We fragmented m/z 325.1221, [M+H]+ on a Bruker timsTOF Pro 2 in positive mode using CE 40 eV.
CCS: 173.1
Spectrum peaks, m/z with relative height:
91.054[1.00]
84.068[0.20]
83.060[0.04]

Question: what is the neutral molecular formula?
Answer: C15H20N2O4S
Question: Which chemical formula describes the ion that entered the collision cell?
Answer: C15H21N2O4S+
Question: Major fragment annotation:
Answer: 91.054 C7H7+; 84.068 C4H8N2+; 83.060 C4H7N2+
Question: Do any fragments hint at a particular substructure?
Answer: 91.054 = benzyl/tropylium
Question: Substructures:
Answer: lactone, tertiary amine, sulfonamide, benzene ring, piperazine
Question: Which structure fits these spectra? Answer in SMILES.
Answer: O=C1OCCC1N1CCN(S(=O)(=O)Cc2ccccc2)CC1
